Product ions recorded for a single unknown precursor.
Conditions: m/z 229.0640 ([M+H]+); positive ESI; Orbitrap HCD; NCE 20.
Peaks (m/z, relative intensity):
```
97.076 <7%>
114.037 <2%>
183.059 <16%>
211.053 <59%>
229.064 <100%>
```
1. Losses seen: H2O (water) to 211.053; CH2O2 (formic acid (or H2O + CO)) to 183.059
2. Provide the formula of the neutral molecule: C9H12N2O3S
3. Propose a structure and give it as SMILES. O=C(O)CC1SC(N2CCCC2)=NC1=O
